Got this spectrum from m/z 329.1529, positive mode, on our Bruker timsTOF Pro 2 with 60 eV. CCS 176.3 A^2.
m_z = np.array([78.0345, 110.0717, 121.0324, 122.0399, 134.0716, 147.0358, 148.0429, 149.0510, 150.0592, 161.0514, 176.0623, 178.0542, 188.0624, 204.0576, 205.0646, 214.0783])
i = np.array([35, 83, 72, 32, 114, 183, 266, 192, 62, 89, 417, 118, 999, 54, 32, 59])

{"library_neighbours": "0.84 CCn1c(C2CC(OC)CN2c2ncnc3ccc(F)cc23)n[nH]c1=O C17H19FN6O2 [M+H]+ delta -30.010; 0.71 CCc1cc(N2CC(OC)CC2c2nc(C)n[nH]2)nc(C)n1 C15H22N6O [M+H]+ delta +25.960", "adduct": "[M+H]+", "formula": "C16H17FN6O", "fragments": "188.0624 C10H7FN3+; 176.0623 C9H7FN3+; 161.0514 C9H6FN2+; 149.0510 C8H6FN2+; 148.0429 C8H5FN2+; 147.0358 C8H4FN2+; 134.0716 C7H8N3+; 110.0717 C5H8N3+", "groups": "methoxy; benzene ring; pyrrolidine; pyrimidine; aryl fluoride", "smiles": "COC1CC(c2nncn2C)N(c2ncnc3ccc(F)cc23)C1", "name": "6-fluoro-4-[(2S,4R)-4-methoxy-2-(4-methyl-4H-1,2,4-triazol-3-yl)pyrrolidin-1-yl]quinazoline"}
